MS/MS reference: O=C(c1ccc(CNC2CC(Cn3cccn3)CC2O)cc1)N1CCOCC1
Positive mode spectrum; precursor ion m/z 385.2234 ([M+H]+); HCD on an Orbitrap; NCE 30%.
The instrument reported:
MZ=69.045 relInt=19
MZ=79.054 relInt=9
MZ=91.054 relInt=7
MZ=96.081 relInt=8
MZ=114.091 relInt=22
MZ=133.052 relInt=4
MZ=147.092 relInt=20
MZ=161.060 relInt=4
MZ=164.118 relInt=3
MZ=165.102 relInt=14
MZ=176.107 relInt=5
MZ=204.102 relInt=100
MZ=212.107 relInt=7
MZ=221.129 relInt=3
MZ=280.145 relInt=12
MZ=298.155 relInt=18
MZ=299.176 relInt=10
MZ=317.186 relInt=22
MZ=367.212 relInt=20
MZ=385.223 relInt=8
